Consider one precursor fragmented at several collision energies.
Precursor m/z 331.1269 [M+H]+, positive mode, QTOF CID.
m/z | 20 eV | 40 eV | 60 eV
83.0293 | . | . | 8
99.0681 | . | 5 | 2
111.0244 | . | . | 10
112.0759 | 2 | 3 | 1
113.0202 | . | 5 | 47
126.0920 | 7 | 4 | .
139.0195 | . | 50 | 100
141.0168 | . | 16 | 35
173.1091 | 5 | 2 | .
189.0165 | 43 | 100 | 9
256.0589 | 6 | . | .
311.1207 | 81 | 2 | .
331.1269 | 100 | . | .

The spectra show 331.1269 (C15H18F3N2O3+) as the strongest signal at low energy, with 139.0195 (C7H4FO2+) taking its place at high energy.
Formula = C15H17F3N2O3
Smiles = N1(C)CCOC2CN(C(=O)c3ccc(F)cc3OC(F)F)CC21
